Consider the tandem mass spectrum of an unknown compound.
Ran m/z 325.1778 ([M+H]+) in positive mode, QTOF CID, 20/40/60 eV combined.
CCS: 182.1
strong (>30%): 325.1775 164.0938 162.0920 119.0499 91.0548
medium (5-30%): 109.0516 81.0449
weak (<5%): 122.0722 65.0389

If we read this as [M+H]+, the neutral should be 325.1778 - 1.0073 = 324.1705 Da.
For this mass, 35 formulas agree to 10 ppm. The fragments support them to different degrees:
C14H21FN6O2 -1.5 ppm, 100%
C17H20N6O +2.0 ppm, 100%
C15H25N4O2P -3.1 ppm, 100%
C16H25ClN4O -3.6 ppm, 100%
C16H24N2O5 +6.2 ppm, 100%
Tie-break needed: C17H20N6O = C16H24N2O5 on fragment coverage. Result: C17H20N6O (+2.0 ppm, RDBE 11).
Peak-by-peak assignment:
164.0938 C7H10N5+, loss of C10H11NO
162.0920 C10H12NO+, loss of C7H9N5
119.0499 C8H7O+, loss of C9H14N6
91.0548 C7H7+, loss of C10H14N6O
Pieces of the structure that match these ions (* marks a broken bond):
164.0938 *Nc1c(C)c(C)nc2ncnn12
162.0920 *CCNC(=O)c1cccc(C)c1
119.0499 *C(=O)c1cccc(C)c1
91.0548 *c1cccc(C)c1
The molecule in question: N-[2-({5,6-dimethyl-[1,2,4]triazolo[1,5-a]pyrimidin-7-yl}amino)ethyl]-3-methylbenzamide (C17H20N6O), SMILES Cc1cccc(C(=O)NCCNc2c(C)c(C)nc3ncnn23)c1.
